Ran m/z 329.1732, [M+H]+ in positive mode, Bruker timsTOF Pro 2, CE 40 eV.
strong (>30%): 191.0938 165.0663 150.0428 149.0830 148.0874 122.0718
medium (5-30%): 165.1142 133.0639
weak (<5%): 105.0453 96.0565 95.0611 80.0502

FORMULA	C16H20N6O2
SMILES	c1(NC(=O)N2CCN(c3ncccn3)CC2)cc(C)cnc1OC
